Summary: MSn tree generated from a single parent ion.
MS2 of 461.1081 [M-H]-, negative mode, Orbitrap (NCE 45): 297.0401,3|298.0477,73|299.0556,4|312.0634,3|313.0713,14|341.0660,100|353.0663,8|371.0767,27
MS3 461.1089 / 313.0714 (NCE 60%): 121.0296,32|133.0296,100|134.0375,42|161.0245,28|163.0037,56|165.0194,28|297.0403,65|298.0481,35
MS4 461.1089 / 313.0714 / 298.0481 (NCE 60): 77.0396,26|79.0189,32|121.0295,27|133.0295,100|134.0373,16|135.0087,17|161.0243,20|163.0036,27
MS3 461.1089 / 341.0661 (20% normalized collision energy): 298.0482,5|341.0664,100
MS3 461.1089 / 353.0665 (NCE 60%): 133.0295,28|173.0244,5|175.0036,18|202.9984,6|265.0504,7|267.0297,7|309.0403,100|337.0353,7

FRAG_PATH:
C22H21O11-, minus C5H8O5 gives C17H13O6-, minus CH3 gives C16H10O6-
C22H21O11-, minus C4H8O4 gives C18H13O7-
C22H21O11-, minus C3H8O4 gives C19H13O7-
What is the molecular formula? C22H22O11
Based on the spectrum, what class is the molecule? Phenylpropanoids and polyketides / Flavonoids
Deduced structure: COc1cc(-c2cc(=O)c3c(O)c(C4OC(CO)C(O)C(O)C4O)c(O)cc3o2)ccc1O
State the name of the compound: Isoscoparin
